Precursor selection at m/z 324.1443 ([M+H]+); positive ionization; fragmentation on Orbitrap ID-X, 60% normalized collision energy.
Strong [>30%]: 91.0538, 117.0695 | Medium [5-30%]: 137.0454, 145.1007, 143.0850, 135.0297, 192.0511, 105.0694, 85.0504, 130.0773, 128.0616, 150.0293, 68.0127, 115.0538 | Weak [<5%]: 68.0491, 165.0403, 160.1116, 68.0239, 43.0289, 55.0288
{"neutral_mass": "323.1382", "precursor_ion": "C17H18N5O2+", "formula": "C17H17N5O2", "rdbe": "12", "groups": "amide, benzene ring, pyrrolidine, pyrimidine", "smiles": "O=C(c1cc(=O)n2[nH]cnc2n1)N1CCC(Cc2ccccc2)C1"}
